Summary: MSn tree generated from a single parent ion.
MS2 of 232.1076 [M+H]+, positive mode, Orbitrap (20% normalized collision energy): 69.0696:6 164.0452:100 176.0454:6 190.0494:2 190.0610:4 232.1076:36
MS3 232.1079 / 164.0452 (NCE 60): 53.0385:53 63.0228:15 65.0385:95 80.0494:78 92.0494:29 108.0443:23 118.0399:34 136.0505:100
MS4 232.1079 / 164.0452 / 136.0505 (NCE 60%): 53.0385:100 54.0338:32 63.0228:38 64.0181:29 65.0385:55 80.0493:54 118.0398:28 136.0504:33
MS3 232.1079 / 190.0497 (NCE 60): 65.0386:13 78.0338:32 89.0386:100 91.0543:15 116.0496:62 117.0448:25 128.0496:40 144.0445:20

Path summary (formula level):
C12H14N3O2+, minus C5H8 gives C7H6N3O2+, minus CO gives C6H6N3O+
1. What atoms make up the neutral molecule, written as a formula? C12H13N3O2
2. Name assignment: 1-(1-cyclopropylethyl)-1H-pyrazolo[3,4-b]pyridine-5-carboxylic acid
3. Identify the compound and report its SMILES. C1(C(C)n2ncc3cc(C(=O)O)cnc32)CC1
